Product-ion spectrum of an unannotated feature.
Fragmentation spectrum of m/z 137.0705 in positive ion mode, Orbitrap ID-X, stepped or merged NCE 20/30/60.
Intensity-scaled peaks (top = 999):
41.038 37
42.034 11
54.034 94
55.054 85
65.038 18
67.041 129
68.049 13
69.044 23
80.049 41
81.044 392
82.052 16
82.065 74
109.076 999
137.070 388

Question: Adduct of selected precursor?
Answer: [M+H-H2O]+
Question: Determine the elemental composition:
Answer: C7H10N2O2
Question: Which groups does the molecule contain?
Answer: carboxylic acid; imidazole
Question: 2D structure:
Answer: c1ncc(CC(C)C(=O)O)[nH]1
